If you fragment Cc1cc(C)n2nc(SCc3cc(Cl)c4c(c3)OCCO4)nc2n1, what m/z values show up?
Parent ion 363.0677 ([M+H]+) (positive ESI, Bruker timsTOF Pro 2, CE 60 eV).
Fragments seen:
HIGH (over 30%) | 91.0546 [C7H7+] 155.0265 [C8H8ClO+] 157.0057 [C7H6ClO2+] 183.0215 [C9H8ClO2+]
MID (5 to 30%) | 75.0229 [C6H3+] 101.0391 [C8H5+] 102.0469 [C8H6+] 111.0000 [C6H4Cl+] 119.0498 [C8H7O+] 127.0311 [C7H8Cl+] 138.9951 [C7H4ClO+] 165.0107 [C9H6ClO+]
